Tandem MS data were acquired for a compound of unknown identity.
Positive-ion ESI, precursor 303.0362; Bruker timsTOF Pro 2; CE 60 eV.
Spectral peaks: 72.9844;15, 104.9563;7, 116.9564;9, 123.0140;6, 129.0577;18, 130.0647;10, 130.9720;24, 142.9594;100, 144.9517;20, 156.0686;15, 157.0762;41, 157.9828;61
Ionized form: [M+H]+
What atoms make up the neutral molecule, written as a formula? C15H11ClN2OS
Structure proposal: CN(C(=O)c1ccc(Cl)s1)c1cccc2ncccc12
What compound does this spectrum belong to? 5-chloro-N-methyl-N-(quinolin-5-yl)thiophene-2-carboxamide
